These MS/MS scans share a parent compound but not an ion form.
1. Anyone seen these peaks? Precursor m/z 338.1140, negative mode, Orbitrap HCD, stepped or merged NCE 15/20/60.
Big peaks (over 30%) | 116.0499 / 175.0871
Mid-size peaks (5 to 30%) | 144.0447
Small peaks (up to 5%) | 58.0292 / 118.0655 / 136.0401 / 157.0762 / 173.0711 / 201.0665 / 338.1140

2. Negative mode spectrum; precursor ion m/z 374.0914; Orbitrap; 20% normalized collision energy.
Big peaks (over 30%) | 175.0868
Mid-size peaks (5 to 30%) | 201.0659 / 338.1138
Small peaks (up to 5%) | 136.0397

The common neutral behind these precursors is 339.1213 from 338.1140 as [M-H]-; 339.1220 from 374.0914 as [M+Cl]-.
Candidate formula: C18H17N3O4
Formula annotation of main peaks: from the [M-H]- precursor, 201.0665 C11H9N2O2-; 175.0871 C10H11N2O-; 144.0447 C9H6NO-; 118.0655 C8H8N-; 116.0499 C8H6N-
Give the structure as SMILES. CNC(=O)C1Cc2ccccc2N1C(=O)Nc1ccc2c(c1)OCO2
